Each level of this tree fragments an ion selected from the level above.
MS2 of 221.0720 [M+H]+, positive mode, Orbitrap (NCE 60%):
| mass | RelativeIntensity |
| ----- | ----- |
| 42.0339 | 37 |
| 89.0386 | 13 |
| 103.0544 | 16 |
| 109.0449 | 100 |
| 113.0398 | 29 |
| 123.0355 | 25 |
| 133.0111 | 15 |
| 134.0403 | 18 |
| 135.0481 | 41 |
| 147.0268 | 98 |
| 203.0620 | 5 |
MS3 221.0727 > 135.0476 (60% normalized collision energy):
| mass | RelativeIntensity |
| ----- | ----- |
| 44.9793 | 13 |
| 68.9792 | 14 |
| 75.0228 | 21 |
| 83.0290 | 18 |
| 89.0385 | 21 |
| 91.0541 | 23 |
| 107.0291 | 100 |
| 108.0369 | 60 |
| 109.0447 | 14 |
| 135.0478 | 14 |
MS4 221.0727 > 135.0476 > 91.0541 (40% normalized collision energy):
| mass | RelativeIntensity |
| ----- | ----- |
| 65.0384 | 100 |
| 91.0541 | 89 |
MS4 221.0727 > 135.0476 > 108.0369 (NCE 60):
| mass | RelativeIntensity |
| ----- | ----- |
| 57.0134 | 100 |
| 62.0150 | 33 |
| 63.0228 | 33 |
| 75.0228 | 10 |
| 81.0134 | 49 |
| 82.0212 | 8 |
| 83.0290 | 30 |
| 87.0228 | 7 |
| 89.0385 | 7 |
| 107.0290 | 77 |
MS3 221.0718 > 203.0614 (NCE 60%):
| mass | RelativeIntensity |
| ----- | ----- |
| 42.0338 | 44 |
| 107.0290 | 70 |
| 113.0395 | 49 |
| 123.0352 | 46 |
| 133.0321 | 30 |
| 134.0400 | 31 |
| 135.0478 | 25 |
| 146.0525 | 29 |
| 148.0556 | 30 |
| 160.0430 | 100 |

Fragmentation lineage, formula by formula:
C11H10FN2O2+ -(H2O)-> C11H8FN2O+
Provide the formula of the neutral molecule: C11H9FN2O2. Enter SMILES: Cc1nn(-c2cccc(F)c2)cc1C(=O)O.
